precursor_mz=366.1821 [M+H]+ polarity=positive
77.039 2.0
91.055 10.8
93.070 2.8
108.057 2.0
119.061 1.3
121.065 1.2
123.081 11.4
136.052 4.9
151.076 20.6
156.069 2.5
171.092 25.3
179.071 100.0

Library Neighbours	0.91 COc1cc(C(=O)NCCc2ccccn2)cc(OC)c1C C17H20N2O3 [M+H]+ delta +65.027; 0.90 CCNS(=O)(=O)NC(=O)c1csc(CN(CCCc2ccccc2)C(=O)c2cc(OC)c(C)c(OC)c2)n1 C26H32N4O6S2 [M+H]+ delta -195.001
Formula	C21H23N3O3
Groups	amide; methoxy; benzene ring; pyrrolidine; imidazole
Smiles	COc1cc(C(=O)N2CCCC2c2nc3ccccc3[nH]2)cc(OC)c1C
Name	2-[1-(3,5-dimethoxy-4-methylbenzoyl)pyrrolidin-2-yl]-1H-1,3-benzodiazole
Instrument	Bruker timsTOF Pro 2
Collision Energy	40 eV
Ccs	196.1
